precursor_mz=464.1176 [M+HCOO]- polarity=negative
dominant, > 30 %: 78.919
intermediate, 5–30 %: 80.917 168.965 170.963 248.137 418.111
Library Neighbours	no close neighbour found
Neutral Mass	419.1208
Formula	C20H26BrN3O2
Diagnostic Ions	78.919 = bromide
Smiles	CC(Cc1ccc(Br)cc1)NC(=O)C1CCOC1c1cnn(C(C)C)c1
Instrument	Bruker timsTOF Pro 2
Collision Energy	40 eV
Ccs	200.0
